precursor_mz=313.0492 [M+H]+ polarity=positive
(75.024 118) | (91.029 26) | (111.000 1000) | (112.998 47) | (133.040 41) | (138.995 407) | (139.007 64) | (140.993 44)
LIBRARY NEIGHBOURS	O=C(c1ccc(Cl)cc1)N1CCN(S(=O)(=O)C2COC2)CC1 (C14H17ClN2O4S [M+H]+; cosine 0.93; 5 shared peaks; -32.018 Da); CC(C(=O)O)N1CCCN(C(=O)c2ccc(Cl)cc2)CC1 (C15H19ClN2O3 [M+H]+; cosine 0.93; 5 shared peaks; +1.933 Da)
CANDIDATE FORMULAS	C7H11Cl2FN8O (+0.7 ppm), C7H15F2O9P (-0.8 ppm), C15H9ClN4O2 (+1.7 ppm), C15H11F3O2S (-4.0 ppm), C6H16ClF2N4O2PS (+10.0 ppm); 92 CHNOPSFCl formulas within 10 ppm
FORMULA	C15H9ClN4O2
NAME	2-(2-chlorophenyl)-5-{3-methyl-[1,2]oxazolo[5,4-b]pyridin-5-yl}-1,3,4-oxadiazole
SMILES	Cc1noc2ncc(-c3nnc(-c4ccccc4Cl)o3)cc12
INSTRUMENT	Bruker timsTOF Pro 2
COLLISION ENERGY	60 eV
CCS	169.2
